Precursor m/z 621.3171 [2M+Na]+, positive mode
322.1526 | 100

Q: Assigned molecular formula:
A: C17H21N3O2
Q: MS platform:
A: Bruker timsTOF Pro 2
Q: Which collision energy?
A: 40 eV
Q: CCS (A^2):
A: 257.9
